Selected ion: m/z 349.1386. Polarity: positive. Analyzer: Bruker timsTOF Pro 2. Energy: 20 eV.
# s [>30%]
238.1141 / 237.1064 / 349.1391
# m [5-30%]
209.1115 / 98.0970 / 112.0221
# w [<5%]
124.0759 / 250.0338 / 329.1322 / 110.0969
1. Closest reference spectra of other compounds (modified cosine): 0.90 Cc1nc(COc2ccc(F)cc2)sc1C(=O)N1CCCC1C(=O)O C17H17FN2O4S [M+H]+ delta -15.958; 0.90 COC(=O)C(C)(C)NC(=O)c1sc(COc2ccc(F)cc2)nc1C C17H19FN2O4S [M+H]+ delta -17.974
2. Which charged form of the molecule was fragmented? [M+H]+
3. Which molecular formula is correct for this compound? C18H21FN2O2S
4. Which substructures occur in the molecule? amide; benzene ring; piperidine; thiazole; aryl fluoride
5. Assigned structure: c1cc(OCc2nc(C)c(C(=O)N3CCC(C)CC3)s2)ccc1F
